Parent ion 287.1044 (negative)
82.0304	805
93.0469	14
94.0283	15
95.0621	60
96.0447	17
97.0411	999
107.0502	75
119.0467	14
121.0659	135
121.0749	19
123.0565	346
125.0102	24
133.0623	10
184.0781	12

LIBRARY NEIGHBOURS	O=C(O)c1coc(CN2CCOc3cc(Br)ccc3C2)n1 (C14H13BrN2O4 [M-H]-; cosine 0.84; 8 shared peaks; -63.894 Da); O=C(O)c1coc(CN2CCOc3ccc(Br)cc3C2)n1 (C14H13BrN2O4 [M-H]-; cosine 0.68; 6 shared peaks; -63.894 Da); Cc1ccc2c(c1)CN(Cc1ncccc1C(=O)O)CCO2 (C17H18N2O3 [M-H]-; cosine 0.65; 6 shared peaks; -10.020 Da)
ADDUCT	[M-H]-
CANDIDATE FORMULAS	C8H22ClN4O3P (-0.4 ppm), C8H13F5N6 (-1.8 ppm), C15H16N2O4 (+2.3 ppm), C13H13FN6O (-6.3 ppm), C11H22ClFO5 (-8.0 ppm); 38 CHNOPSFCl formulas within 10 ppm
FORMULA	C15H16N2O4
PRECURSOR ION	C15H15N2O4-
SMILES	n1c(C(=O)O)coc1CN1CCOc2ccc(C)cc2C1
INSTRUMENT	Bruker timsTOF Pro 2
COLLISION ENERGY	40 eV
CCS	171.3
